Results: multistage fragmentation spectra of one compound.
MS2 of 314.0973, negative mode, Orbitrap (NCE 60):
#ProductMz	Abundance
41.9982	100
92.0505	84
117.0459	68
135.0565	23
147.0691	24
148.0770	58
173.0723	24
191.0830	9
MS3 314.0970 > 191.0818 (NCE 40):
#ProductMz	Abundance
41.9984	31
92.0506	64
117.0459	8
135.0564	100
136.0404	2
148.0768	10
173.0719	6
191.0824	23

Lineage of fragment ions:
C16H16N3O2S- -(C6H5NS)-> C10H11N2O2-
Q: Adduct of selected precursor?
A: [M-H]-
Q: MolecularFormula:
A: C16H17N3O2S
Q: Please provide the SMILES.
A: CCC(=O)Nc1ccc(C(=O)NN=Cc2sccc2C)cc1
Q: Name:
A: N-[4-({2-[(3-methyl-2-thienyl)methylene]hydrazino}carbonyl)phenyl]propanamide
